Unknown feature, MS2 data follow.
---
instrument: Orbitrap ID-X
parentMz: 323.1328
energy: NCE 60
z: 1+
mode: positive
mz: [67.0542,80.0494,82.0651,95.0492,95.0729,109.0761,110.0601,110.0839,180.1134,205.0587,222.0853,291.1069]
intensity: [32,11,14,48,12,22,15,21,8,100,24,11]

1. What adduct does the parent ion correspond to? [M+H]+
2. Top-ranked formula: C12H17F3N4O3
3. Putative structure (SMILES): N1(C(=O)NCCOC)CCC(c2nnc(C(F)(F)F)o2)CC1
